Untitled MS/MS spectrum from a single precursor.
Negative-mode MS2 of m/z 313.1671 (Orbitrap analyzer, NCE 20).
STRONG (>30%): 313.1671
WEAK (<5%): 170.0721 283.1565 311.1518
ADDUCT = [M-H]-
FORMULA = C17H22N4O2
SMILES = CCC(C)C(CO)NC(=O)c1cccc(Nc2ncccn2)c1
